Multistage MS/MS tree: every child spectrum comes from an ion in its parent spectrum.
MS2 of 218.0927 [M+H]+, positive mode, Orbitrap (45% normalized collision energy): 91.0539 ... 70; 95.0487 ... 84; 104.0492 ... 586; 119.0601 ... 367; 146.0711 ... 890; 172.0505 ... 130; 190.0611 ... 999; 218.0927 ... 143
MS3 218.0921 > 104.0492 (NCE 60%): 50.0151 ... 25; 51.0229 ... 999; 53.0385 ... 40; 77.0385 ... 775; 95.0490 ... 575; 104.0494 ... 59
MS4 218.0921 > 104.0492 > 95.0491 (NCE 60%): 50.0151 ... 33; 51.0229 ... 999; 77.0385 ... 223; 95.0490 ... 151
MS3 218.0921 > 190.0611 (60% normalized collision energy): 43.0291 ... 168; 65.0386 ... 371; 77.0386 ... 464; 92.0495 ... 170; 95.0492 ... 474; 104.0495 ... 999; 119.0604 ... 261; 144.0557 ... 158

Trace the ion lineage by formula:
C11H12N3O2+ -(C2H4)-> C9H8N3O2+
formula	C11H11N3O2
smiles	CCn1cnnc1-c1ccc(C(=O)O)cc1
name	4-(4-ethyl-4H-1,2,4-triazol-3-yl)benzoic acid
